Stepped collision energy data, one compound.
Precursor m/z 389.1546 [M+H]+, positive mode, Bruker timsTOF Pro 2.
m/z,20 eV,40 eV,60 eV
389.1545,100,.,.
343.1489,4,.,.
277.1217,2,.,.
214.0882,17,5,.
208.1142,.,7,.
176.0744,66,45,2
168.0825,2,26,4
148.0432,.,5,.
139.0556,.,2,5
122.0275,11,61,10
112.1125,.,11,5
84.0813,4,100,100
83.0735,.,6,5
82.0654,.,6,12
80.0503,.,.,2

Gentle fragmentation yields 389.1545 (C17H26FN2O5S+) as the main ion, while stronger fragmentation makes 84.0813 (C5H10N+) the main ion.
FRAGMENTS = 214.0882 C10H13FNO3+, 176.0744 C7H14NO2S+, 168.0825 C9H11FNO+, 122.0275 C3H8NO2S+, 112.1125 C7H14N+, 84.0813 C5H10N+, 82.0654 C5H8N+
FORMULA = C17H25FN2O5S
SMILES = CCS(=O)(=O)N1CCC(N(CCOc2ccccc2F)CC(=O)O)CC1
